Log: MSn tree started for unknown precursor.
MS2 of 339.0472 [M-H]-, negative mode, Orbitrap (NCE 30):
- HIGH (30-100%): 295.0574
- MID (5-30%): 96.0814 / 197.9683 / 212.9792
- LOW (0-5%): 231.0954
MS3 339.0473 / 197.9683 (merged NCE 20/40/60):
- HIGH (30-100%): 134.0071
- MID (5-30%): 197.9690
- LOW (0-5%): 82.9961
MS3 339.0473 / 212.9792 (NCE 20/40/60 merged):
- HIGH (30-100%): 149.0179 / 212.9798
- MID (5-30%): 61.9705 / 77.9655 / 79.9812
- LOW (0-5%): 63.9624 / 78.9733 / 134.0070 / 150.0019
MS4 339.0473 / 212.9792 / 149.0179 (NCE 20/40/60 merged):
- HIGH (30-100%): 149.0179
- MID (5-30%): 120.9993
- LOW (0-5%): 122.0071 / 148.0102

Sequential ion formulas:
C14H15N2O4S2-, minus C7H11NO2 gives C7H4NO2S2-
C14H15N2O4S2-, minus C7H10O2 gives C7H5N2O2S2-
- Which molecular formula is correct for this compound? C14H16N2O4S2
- Identify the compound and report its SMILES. CCC1C(C(=O)O)CCN1S(=O)(=O)c1cnc2ccsc2c1
